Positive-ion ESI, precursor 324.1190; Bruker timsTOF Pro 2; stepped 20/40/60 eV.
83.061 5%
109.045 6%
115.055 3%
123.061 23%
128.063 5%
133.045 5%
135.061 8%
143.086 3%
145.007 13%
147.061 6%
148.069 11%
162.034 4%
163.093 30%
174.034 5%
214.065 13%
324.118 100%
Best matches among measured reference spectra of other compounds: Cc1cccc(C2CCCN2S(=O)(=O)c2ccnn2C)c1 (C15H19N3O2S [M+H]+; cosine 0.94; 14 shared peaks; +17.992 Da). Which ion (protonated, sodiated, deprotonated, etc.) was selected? [M+H]+. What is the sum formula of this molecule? C15H18FN3O2S. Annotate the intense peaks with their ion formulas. 214.065 C8H12N3O2S+, 163.093 C11H12F+, 148.069 C10H9F+, 147.061 C10H8F+, 145.007 C4H5N2O2S+, 135.061 C9H8F+, 123.061 C8H8F+, 109.045 C7H6F+. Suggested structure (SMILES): Cc1cc(F)ccc1C1CCCN1S(=O)(=O)c1ccnn1C.
